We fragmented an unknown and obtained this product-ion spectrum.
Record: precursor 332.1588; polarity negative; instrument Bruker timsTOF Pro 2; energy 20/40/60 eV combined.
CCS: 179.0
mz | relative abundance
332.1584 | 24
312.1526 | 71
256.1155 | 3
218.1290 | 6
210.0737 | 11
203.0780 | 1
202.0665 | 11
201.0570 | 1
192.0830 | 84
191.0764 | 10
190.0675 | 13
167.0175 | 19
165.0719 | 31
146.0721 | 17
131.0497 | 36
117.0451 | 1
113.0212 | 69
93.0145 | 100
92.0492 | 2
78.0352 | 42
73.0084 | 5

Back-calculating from [M-H]-, 332.1588 + 1.0073 yields a neutral mass of 333.1661 Da.
formula_candidates=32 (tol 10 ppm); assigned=C18H21F2N3O; error=+2.4 ppm; rdbe=9
Going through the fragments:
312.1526 C18H19FN3O-, loss of hydrogen fluoride (FH)
192.0830 C11H11FNO-, loss of C7H9FN2
113.0212 C6H3F2-, loss of C12H17N3O
93.0145 C6H2F-, loss of C12H18FN3O
78.0352 C5H4N-, loss of C13H16F2N2O
Fragment-to-structure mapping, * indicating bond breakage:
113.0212 *c1ccc(F)cc1F
78.0352 *c1ccncc1
Identification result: 1-[1-(2,4-difluorophenyl)-2-methylpropyl]-3-methyl-3-[(pyridin-4-yl)methyl]urea (C18H21F2N3O) with SMILES CC(C)C(NC(=O)N(C)Cc1ccncc1)c1ccc(F)cc1F.
